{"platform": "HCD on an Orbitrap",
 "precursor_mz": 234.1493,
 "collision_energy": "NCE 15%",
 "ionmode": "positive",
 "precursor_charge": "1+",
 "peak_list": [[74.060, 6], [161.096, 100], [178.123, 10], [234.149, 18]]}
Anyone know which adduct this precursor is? [M+H]+
Neutral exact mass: 233.1416
Which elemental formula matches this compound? C14H19NO2
Substructures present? amide; methoxy; benzene ring
Common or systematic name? 8-M-PDOT
What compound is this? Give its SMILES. CCC(=O)NC1CCc2cccc(OC)c2C1
